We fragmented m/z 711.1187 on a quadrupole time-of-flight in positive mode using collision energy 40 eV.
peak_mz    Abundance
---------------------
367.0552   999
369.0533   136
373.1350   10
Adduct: [2M+Na]+. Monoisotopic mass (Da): 344.0652. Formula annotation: C14H12ClF3N4O. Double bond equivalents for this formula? 9.
